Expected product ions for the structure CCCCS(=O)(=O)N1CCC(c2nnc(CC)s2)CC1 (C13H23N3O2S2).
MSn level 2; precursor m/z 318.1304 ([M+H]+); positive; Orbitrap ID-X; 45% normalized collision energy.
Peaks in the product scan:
moz: [57.070, 82.065, 83.073, 109.076, 112.021, 115.032, 141.048, 155.064, 181.079, 197.098, 198.106, 318.130]
height: [70, 65, 66, 30, 100, 20, 41, 35, 27, 30, 66, 31]
annotation: ["C4H9+", "C5H8N+", "C5H9N+", null, "C5H6NS+", "C4H7N2S+", "C6H9N2S+", "C7H11N2S+", "C9H13N2S+", "C9H15N3S+", "C9H16N3S+", "C13H24N3O2S2+"]
